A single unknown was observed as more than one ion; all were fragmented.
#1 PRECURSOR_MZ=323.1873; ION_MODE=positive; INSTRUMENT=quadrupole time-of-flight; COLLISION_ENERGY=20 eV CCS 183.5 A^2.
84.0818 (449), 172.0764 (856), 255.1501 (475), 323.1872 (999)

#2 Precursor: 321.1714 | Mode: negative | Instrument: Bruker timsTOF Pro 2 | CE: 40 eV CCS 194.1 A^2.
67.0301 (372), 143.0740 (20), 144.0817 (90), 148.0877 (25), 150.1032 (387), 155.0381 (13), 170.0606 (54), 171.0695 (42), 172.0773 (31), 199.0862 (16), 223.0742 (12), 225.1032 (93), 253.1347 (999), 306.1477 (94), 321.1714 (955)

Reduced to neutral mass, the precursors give 322.1800 from 323.1873 as [M+H]+, 322.1787 from 321.1714 as [M-H]-.
1. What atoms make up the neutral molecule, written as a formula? C19H22N4O
2. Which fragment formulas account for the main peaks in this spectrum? from the [M+H]+ precursor, 255.1501 C16H19N2O+; 172.0764 C11H10NO+; 84.0818 C5H10N+
3. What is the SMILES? CCc1cccc2c(C(=O)N3CCCC(n4ccnc4)C3)c[nH]c12
